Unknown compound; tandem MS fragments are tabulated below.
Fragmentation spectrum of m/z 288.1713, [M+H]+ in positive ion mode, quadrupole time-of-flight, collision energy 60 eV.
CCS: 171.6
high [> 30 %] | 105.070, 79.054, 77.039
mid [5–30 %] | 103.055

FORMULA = C16H21N3O2
SMILES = Cc1ccc(CN(C)C(C)C(=O)Nc2cc(C)no2)cc1
